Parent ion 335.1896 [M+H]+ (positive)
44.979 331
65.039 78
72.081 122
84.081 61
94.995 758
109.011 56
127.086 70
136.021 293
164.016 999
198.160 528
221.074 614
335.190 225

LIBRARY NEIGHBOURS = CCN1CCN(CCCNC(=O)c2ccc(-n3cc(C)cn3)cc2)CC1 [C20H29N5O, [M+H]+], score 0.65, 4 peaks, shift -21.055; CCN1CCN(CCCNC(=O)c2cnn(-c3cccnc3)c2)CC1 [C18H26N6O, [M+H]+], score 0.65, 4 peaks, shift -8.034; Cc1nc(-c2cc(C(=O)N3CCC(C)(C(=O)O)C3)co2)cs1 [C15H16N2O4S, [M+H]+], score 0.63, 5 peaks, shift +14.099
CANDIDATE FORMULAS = C17H26N4OS (-1.2 ppm), C12H26F4N4S (+2.7 ppm), C16H30O5S (+2.8 ppm), C10H23FN10S (+3.4 ppm); 14 CHNOPSFCl formulas within 5 ppm
FORMULA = C17H26N4OS
FRAGMENTS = 221.074 C11H13N2OS+; 198.160 C10H20N3O+; 164.016 C8H6NOS+; 136.021 C7H6NS+; 127.086 C6H11N2O+; 84.081 C5H10N+; 72.081 C4H10N+; 65.039 C5H5+
SMILES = CCN1CCN(CCCNC(=O)c2cc3sccc3n2C)CC1
INSTRUMENT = Orbitrap ID-X, MSn scans merged into one pseudo-MS2
COLLISION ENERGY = merged NCE 20/30/40/45/60
